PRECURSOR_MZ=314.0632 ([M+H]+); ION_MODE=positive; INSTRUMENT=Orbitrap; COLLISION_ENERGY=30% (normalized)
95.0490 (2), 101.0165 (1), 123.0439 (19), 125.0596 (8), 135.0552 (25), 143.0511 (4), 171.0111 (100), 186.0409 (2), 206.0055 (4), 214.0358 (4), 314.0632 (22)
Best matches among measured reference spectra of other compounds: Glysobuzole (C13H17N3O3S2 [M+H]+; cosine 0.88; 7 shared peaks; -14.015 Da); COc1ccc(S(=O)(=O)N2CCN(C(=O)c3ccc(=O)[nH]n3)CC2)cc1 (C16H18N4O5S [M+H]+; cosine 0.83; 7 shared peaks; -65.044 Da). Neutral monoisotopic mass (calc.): 313.0555. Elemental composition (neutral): C12H15N3O3S2. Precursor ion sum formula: C12H16N3O3S2+. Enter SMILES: COc1ccc(S(=O)(=O)Nc2nnc(C(C)C)s2)cc1.
